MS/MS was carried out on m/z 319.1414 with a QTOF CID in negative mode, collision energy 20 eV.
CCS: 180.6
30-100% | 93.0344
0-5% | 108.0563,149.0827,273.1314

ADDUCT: [M+HCOO]-
FORMULA: C14H18N4O2
SMILES: Cn1nccc1CNC(=O)NCCOc1ccccc1
